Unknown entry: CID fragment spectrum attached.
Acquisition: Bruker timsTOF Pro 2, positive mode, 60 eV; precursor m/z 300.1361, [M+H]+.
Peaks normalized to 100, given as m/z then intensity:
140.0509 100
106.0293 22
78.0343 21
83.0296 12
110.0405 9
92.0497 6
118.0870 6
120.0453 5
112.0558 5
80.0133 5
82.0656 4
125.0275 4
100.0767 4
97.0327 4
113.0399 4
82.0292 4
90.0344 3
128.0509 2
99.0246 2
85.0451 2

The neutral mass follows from [M+H]+ as 300.1361 - 1.0073 = 299.1288 Da.
30 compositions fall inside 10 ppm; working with C13H18FN3O4 (+2.3 ppm; RDBE 6).
With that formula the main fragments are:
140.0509 C7H7FNO+, loss of C6H12N2O3
125.0275 C6H4FNO+, loss of C7H15N2O3
118.0870 C5H12NO2+, loss of C8H7FN2O2
112.0558 C6H7FN+, loss of C7H12N2O4
110.0405 C6H5FN+, loss of C7H14N2O4
92.0497 C6H6N+, loss of C7H13FN2O4
82.0656 C5H8N+, loss of C8H11FN2O4
80.0133 C4H2NO+, loss of C9H17FN2O3
78.0343 C5H4N+, loss of C8H15FN2O4
Cleavage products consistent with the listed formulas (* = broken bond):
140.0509 *Cc1nccc(OC)c1F
125.0275 *c1nccc(OC)c1F
118.0870 *N1CC(O)CC1CO
112.0558 *Cc1nccc(*)c1F
Result: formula C13H18FN3O4, SMILES COc1ccnc(CNC(=O)N2CC(O)CC2CO)c1F
